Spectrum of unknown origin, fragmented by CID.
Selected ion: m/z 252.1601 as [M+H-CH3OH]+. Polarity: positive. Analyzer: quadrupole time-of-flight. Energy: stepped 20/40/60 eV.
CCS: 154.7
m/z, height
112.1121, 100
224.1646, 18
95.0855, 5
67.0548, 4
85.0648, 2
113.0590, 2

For [M+H-CH3OH]+ the neutral molecule weighs 252.1601 + 31.0189 = 283.1790.
10 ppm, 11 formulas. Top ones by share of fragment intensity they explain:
C8H25N7O2S 0.0 ppm, 100%
C15H25NO4 +2.4 ppm, 100%
C9H26N5O3P +6.0 ppm, 100%
Candidate C15H25NO4 preferred (+2.4 ppm, RDBE 4); candidates such as C8H25N7O2S achieve the same coverage only with more heteroatom kinds.
Assign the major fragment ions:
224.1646 C13H22NO2+, loss of carbon monoxide (CO)
112.1121 C7H14N+, loss of C7H8O3
95.0855 C7H11+, loss of C7H11NO3
67.0548 C5H7+, loss of C9H15NO3
Substructure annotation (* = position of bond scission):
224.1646 *C1(NC(=O)C2CCOCC2)CCCCCC1
112.1121 *NC1(*)CCCCCC1
95.0855 *C1(*)CCCCCC1
The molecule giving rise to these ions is COC(=O)C1(NC(=O)C2CCOCC2)CCCCCC1 (C15H25NO4).
